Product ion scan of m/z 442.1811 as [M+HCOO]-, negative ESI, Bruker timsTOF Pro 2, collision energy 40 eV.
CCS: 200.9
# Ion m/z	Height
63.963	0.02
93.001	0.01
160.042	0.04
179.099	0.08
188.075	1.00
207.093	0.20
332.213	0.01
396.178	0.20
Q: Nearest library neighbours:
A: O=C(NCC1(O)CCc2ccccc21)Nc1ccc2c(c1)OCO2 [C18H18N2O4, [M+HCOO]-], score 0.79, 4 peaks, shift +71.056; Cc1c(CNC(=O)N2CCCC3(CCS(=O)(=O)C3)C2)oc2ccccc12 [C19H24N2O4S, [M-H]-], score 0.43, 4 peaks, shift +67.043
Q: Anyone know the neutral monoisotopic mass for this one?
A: 397.1835
Q: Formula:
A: C19H28FN3O3S
Q: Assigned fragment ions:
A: 396.178 C19H27FN3O3S-, 188.075 C8H14NO2S-, 179.099 C10H12FN2-
Q: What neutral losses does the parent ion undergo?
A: CH2O2 (formic acid from the adduct) to 396.178
Q: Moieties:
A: sulfone; tertiary amine; urea; benzene ring; piperidine; aryl fluoride
Q: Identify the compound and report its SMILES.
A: C1CC2(CCCN(C(=O)NCc3ccc(F)c(CN(C)C)c3)C2)CS1(=O)=O
